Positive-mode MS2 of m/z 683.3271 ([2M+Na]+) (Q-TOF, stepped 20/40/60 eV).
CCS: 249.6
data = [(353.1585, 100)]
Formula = C17H22N4O3
Fragments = 353.1585 C17H22N4NaO3+
